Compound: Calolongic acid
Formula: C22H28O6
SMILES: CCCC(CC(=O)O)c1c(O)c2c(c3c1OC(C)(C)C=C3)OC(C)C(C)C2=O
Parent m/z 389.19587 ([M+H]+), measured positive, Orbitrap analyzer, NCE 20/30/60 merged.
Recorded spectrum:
|Mass|Abundance|annotation|
|---|---|---|
|135.08038|68||
|163.07539|21|C10H11O2+|
|189.01832|63||
|189.05469|40|C11H9O3+|
|213.05488|49|C13H9O3+|
|231.06544|490|C13H11O4+|
|245.11751|21|C15H17O3+|
|249.07587|83|C13H13O5+|
|269.11726|46|C17H17O3+|
|273.11252|89|C16H17O4+|
|287.12829|309|C17H19O4+|
|329.17489|999|C20H25O4+|
|371.18561|617|C22H27O5+|
|389.19636|187|C22H29O6+|
